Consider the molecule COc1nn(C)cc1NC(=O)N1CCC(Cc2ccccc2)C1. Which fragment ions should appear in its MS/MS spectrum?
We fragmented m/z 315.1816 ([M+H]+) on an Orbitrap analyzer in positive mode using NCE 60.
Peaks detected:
m/z | intensità
----- | -----
67.0539 | 3
91.0539 | 100
95.0237 | 12
105.0695 | 15
113.0343 | 4
115.0539 | 9
117.0696 | 66
120.0442 | 3
126.0659 | 6
128.0618 | 7
130.0774 | 11
143.0852 | 10
145.1009 | 25
162.1274 | 11
